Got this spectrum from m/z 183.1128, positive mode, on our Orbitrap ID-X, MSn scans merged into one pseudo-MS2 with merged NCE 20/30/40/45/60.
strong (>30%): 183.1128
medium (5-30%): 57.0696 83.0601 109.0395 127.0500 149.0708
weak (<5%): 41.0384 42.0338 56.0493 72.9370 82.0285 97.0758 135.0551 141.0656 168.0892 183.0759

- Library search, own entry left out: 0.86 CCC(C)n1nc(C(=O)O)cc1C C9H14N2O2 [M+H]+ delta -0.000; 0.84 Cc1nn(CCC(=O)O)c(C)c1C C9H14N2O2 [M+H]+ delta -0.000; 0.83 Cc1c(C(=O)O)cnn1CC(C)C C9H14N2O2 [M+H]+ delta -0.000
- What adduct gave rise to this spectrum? [M+H]+
- Monoisotopic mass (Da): 182.1055
- Which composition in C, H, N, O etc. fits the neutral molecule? C9H14N2O2
- Structure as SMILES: CC(C)(C)c1nn(C)cc1C(=O)O
